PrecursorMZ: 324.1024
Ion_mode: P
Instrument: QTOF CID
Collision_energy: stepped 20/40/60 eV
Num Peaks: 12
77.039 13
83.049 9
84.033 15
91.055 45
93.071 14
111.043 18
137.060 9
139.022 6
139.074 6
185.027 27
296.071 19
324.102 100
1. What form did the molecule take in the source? [M+H]+
2. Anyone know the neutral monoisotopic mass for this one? 323.0940
3. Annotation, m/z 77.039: C6H5+
4. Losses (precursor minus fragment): C2H4 (ethylene) to 296.071
5. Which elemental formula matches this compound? C14H17N3O4S
6. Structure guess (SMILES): CCOc1cncc(NS(=O)(=O)c2cc(C)ccc2OC)n1
